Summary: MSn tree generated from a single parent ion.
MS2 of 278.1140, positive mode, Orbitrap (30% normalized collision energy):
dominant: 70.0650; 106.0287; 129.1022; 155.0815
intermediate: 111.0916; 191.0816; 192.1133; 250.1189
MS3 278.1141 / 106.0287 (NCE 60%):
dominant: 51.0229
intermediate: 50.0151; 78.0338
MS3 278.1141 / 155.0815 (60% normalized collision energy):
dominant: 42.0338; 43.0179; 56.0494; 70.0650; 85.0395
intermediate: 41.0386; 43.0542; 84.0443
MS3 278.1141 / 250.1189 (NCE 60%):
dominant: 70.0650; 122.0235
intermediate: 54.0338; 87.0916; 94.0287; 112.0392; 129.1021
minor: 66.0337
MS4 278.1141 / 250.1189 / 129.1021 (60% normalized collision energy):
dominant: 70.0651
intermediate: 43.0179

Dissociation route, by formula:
C13H16N3O4+, minus C7H12N2O3 gives C6H4NO+
C13H16N3O4+, minus C6H5NO2 gives C7H11N2O2+
C13H16N3O4+, minus CO gives C12H16N3O3+, minus C6H3NO2 gives C6H13N2O+
Note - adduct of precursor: [M+H]+
Formula: C13H15N3O4
2D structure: CC(=O)NC1CCN(C(=O)c2ccc(C(=O)O)nc2)C1
